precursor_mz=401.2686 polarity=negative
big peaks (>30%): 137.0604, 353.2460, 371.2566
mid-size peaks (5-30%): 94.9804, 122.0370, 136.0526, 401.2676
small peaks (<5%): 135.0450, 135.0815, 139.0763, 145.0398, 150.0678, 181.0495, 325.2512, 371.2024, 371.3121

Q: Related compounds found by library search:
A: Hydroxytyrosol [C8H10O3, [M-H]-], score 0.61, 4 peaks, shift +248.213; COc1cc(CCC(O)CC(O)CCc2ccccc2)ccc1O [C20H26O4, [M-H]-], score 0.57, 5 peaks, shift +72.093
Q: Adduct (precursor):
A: [M-H]-
Q: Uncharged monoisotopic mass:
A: 402.2770
Q: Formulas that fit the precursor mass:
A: C25H38O4 (-2.8 ppm), C23H37F3O2 (+3.3 ppm), C18H38N6O2S (-4.5 ppm); 14 CHNOPSFCl formulas within 5 ppm
Q: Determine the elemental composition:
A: C25H38O4
Q: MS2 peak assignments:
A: 371.2566 C24H35O3-; 353.2460 C24H33O2-
Q: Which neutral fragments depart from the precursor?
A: CH2O (formaldehyde) to 371.2566
Q: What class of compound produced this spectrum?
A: Alcohols and polyols
Q: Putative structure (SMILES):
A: OC1=C(C(C)CO)C2CC=C(C)C(O)CCC(C)=CCCC(C)=CCC2(C)C1=O
Q: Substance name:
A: Terpestacin
Q: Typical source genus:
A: Arthrinium
Q: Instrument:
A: Orbitrap ID-X
Q: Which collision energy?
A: NCE 20/30/60 merged
